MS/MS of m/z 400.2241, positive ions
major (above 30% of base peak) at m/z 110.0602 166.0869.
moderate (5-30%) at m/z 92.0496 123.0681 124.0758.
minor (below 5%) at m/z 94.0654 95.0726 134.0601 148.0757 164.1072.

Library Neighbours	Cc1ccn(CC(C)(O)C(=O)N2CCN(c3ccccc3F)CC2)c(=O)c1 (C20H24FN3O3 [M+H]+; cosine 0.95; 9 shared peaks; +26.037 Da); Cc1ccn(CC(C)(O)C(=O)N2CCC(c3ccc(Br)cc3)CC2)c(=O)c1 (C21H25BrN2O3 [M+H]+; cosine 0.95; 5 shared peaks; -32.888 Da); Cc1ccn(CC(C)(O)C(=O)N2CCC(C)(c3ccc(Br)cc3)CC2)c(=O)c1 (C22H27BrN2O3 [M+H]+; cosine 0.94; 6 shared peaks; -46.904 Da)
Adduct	[M+H]+
Formula	C22H29N3O4
Precursor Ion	C22H30N3O4+
Fragments	166.0869 C9H12NO2+; 110.0602 C6H8NO+; 92.0496 C6H6N+
Smiles	c1ccc(OCC)c(N2CCN(C(=O)C(C)(O)Cn3ccc(C)cc3=O)CC2)c1
Instrument	Bruker timsTOF Pro 2
Collision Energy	60 eV
Ccs	191.0
